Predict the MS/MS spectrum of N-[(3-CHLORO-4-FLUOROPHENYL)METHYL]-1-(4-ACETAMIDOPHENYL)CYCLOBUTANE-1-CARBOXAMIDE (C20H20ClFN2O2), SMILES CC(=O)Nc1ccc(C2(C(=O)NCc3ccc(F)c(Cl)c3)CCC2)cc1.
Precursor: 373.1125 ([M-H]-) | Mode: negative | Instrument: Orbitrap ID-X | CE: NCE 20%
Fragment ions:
mass/charge  intensity
44.9978      9
150.0557     10
188.1071     14
345.0804     15
373.1113     100
